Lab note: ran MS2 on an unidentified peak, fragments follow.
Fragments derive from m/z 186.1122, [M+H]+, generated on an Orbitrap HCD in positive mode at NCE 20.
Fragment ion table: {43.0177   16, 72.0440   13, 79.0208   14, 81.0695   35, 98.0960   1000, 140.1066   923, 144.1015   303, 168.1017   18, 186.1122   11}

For [M+H]+ the neutral molecule weighs 186.1122 - 1.0073 = 185.1049.
One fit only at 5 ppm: C9H15NO3 (error -1.5 ppm, ring plus double bond equivalents 3).
Product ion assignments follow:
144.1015 C7H14NO2+, loss of ketene (C2H2O)
140.1066 C8H14NO+, loss of formic acid (or H2O + CO) (CH2O2)
98.0960 C6H12N+, loss of C3H4O3
81.0695 C6H9+, loss of C3H7NO3
Each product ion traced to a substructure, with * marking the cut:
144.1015 *NC(C(=O)O)C1CCCC1
140.1066 *C(NC(C)=O)C1CCCC1
98.0960 *NC(*)C1CCCC1
81.0695 *C(*)C1CCCC1
The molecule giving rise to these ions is CC(=O)NC(C(=O)O)C1CCCC1 (C9H15NO3).
